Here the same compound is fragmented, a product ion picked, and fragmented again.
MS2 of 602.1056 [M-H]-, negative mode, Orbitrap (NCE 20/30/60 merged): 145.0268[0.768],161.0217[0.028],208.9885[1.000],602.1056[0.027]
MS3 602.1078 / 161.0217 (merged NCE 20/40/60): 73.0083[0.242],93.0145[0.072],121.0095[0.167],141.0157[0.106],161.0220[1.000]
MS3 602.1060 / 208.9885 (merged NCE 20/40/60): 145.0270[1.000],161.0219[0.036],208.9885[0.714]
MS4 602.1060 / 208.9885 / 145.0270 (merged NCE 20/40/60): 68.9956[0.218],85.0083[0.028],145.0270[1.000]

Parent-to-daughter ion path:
C27H22F6NO6S-, minus C20H18F3NO5S gives C7H4F3O-
C27H22F6NO6S-, minus C20H18F3NO4 gives C7H4F3O2S-, minus O2S gives C7H4F3-
{"formula": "C27H23F6NO6S", "smiles": "CC(C)(CC1CN(S(=O)(=O)c2cccc(C(F)(F)F)c2)c2cc(-c3cc(F)cc(OC(F)F)c3)ccc2O1)C(=O)O", "name": "Cintirorgon"}
